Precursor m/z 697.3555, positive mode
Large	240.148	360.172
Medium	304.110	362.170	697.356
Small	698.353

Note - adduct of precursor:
[2M+Na]+
Empirical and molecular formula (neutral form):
C17H27N3O2S
Fragmentation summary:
240.148 C13H19N3Na+
List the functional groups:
sulfone; tertiary amine; pyridine; piperidine
Elucidated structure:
S(=O)(=O)(c1ccc(NC2CCN(CC=C)CC2)cn1)C(C)(C)C
MS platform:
Bruker timsTOF Pro 2
Which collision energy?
20/40/60 eV combined
CCS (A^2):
275.2
